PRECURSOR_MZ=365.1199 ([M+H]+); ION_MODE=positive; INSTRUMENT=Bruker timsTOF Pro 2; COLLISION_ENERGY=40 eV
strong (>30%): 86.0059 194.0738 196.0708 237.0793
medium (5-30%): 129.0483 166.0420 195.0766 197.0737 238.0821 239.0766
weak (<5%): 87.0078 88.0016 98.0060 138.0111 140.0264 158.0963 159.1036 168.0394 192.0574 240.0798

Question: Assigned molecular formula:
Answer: C17H21ClN4OS
Question: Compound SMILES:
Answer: CN(Cc1nccs1)C(=O)NC1CCCN(c2ccccc2Cl)C1
